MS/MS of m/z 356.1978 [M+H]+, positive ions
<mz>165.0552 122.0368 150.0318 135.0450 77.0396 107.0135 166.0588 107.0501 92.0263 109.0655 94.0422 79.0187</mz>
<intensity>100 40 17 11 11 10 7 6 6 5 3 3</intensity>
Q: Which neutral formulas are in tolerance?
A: C11H27FN7O3P (+2.3 ppm), C20H25N3O3 (+2.6 ppm), C15H34ClN3S2 (+6.4 ppm), C17H26F5NO (-8.3 ppm); 42 CHNOPSFCl formulas within 10 ppm
Q: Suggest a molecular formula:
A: C20H25N3O3
Q: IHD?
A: 10
Q: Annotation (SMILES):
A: COc1ccc(C(=O)N2CCC(NCc3ccccn3)CC2)c(OC)c1
Q: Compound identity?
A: 1-(2,4-dimethoxybenzoyl)-N-[(pyridin-2-yl)methyl]piperidin-4-amine
Q: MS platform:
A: Bruker timsTOF Pro 2
Q: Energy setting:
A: 60 eV
Q: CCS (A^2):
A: 182.6
